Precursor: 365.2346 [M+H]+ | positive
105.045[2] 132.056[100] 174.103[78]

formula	C22H28N4O
precursor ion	C22H29N4O+
groups	tertiary amine; benzene ring; pyridine; piperidine; pyrazole
smiles	CC(C)n1ncc2cc(CN3CCC(OCc4ccccc4)CC3)cnc21
name	4-(benzyloxy)-1-{[1-(propan-2-yl)-1H-pyrazolo[3,4-b]pyridin-5-yl]methyl}piperidine
instrument	Bruker timsTOF Pro 2
collision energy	40 eV
ccs	201.0
